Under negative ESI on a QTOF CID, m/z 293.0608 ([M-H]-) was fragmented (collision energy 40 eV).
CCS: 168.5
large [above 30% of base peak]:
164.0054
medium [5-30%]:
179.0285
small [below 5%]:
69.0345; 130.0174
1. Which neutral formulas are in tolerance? C13H14N2O4S (+2.2 ppm), C14H10N6S (-2.3 ppm), C16H10F4O (+4.4 ppm); 56 CHNOPSFCl formulas within 10 ppm
2. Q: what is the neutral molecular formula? C13H14N2O4S
3. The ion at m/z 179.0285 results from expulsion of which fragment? C5H6O3
4. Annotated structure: c1cc(OC)cc2sc(NC(=O)CCCC(=O)O)nc12
5. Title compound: 4-[(6-methoxy-1,3-benzothiazol-2-yl)carbamoyl]butanoic acid
